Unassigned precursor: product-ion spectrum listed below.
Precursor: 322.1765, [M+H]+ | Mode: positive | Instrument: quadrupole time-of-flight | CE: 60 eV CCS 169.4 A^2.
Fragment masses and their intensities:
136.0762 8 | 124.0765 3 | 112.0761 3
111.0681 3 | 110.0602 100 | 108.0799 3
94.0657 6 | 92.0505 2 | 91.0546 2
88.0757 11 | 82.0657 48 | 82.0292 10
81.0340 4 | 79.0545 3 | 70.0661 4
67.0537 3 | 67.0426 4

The [M+H]+ assignment implies a neutral mass of 322.1765 - 1.0073 = 321.1692 Da.
Taking C16H23N3O4 from the 25 candidates at 10 ppm (+1.1 ppm error, RDBE 7).
Subformula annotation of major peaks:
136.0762 C8H10NO+, loss of C8H14N2O3
110.0602 C6H8NO+, loss of C10H16N2O3
88.0757 C4H10NO+, loss of C12H14N2O3
82.0657 C5H8N+, loss of C11H16N2O4
82.0292 C4H4NO+, loss of C12H20N2O3
Spectrum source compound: COCCN1CC(C(=O)N2CCCC2c2cc(C)no2)CC1=O, C16H23N3O4.
